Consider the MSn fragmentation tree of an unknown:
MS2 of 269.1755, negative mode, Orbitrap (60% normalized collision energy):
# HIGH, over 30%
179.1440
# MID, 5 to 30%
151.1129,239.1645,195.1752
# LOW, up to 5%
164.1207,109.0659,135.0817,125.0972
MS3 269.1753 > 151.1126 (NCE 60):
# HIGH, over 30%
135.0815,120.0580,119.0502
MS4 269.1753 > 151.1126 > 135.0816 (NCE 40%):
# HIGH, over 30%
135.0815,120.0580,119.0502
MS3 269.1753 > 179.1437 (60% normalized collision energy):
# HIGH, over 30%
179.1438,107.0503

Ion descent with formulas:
C15H25O4- -(C5H10O3)-> C10H15O- -(CH4)-> C9H11O-
C15H25O4- -(C3H6O3)-> C12H19O-
ADDUCT	[M-H]-
FORMULA	C15H26O4
SMILES	CC1CCC2C(C)(C)CC(C)(CO)C2(O)C1C(=O)O
